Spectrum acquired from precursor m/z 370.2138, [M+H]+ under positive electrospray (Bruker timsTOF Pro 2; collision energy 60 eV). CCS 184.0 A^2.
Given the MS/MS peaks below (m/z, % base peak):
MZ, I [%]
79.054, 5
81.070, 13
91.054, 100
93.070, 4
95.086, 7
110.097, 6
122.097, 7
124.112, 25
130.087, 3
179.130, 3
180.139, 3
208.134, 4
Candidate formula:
C21H27N3O3
Resolved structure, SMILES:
OCC1(CN2CC3CCCC3(c3nc(Cc4ccccc4)no3)C2)COC1
